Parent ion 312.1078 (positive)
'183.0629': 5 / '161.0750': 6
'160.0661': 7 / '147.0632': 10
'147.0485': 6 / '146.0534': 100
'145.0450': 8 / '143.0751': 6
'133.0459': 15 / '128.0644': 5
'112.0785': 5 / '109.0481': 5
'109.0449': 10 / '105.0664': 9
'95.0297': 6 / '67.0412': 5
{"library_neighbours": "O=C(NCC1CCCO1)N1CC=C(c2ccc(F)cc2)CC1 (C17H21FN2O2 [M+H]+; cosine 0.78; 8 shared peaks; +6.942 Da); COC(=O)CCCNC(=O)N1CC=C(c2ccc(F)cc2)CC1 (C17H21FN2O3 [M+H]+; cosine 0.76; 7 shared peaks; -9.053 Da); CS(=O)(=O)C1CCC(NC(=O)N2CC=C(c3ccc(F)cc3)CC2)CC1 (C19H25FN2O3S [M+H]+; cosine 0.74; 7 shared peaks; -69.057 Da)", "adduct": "[M+H-H2O]+", "neutral_mass": "329.1097", "formula": "C15H20FNO4S", "smiles": "CCS(=O)(=O)CC(=O)NCC1CCOC1c1ccc(F)cc1", "instrument": "Bruker timsTOF Pro 2", "collision_energy": "60 eV", "ccs": "166.4"}
